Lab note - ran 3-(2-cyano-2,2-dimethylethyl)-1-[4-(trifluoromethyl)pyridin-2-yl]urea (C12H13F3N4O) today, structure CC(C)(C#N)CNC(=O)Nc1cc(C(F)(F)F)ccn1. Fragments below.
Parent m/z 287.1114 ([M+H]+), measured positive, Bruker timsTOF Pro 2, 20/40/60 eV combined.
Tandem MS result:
MZ	intensity	Ion
70.065	8	C4H8N+
75.004	4
99.092	13	C5H11N2+
126.015	22	C6H2F2N+
146.022	64	C6H3F3N+
163.048	100	C6H6F3N2+
189.028	32	C7H4F3N2O+
287.112	42	C12H14F3N4O+
